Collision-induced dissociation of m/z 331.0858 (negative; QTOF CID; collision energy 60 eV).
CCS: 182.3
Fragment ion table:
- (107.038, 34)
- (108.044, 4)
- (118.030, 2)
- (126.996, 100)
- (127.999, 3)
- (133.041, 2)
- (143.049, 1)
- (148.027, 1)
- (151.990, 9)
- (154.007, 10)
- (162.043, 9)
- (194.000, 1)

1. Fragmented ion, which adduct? [M-H]-
2. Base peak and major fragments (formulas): 154.007 C7H5ClNO-, 151.990 C7H3ClNO-, 126.996 C6H4ClO-
3. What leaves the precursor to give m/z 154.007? C10H11NO2
4. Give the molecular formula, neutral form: C17H17ClN2O3
5. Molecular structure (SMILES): Cn1cc(C(=O)NC2CCCOc3cc(Cl)ccc32)ccc1=O
